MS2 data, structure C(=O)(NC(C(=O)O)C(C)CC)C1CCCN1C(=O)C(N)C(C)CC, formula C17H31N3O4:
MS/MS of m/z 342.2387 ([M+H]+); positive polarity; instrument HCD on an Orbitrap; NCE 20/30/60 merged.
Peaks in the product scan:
69.070	32	C5H9+
70.065	999	C4H8N+
86.096	132	C5H12N+
183.150	88	C10H19N2O+
211.145	94	C11H19N2O2+
229.156	702	C11H21N2O3+
342.240	41	C17H32N3O4+
